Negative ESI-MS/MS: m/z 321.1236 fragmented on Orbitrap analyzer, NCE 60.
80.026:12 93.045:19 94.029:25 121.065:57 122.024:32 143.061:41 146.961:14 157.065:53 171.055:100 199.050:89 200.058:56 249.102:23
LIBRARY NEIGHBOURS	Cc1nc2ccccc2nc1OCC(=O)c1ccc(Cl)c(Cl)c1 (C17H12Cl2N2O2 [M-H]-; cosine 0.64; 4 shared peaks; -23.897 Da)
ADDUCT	[M-H]-
FORMULA	C19H18N2O3
SMILES	Cc1ccc(C)c(OCc2ccc(C(=O)Nc3ccncc3)o2)c1
